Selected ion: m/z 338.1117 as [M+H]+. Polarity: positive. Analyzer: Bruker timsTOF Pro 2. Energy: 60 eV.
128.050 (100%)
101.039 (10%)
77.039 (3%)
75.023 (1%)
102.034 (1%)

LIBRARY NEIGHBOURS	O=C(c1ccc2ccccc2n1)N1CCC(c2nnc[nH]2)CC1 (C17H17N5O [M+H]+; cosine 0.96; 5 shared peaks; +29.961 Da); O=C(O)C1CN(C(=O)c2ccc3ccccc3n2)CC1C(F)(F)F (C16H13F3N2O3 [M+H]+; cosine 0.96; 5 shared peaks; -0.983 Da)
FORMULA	C16H14F3N3O2
DIAGNOSTIC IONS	77.039 = phenyl
GROUPS	amide; benzene ring; pyridine; pyrrolidine; trifluoromethyl
SMILES	NC(=O)C1CN(C(=O)c2ccc3ccccc3n2)CC1C(F)(F)F
